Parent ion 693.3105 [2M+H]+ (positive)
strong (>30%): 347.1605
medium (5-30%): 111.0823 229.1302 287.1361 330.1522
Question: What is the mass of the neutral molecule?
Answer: 346.1529
Question: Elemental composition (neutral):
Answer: C18H22N2O5
Question: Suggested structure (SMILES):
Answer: O(c1ccccc1C#N)C(C)C(=O)N(CCC(=O)O)CC1CCCO1
Question: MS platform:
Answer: Bruker timsTOF Pro 2
Question: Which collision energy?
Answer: 40 eV
